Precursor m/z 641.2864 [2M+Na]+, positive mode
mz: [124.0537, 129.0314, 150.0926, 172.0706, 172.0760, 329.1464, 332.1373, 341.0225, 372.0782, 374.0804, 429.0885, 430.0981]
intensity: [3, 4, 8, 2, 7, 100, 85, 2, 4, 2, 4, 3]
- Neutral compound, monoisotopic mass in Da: 309.1477
- MolecularFormula: C18H19N3O2
- Interpreted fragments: 332.1373 C18H19N3NaO2+; 150.0926 C9H12NO+; 129.0314 C7H6NaO+
- Propose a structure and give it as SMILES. Cc1ccc(-c2noc(CN(C)Cc3cccc(O)c3)n2)cc1
- Instrument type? Bruker timsTOF Pro 2
- Which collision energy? 20/40/60 eV combined
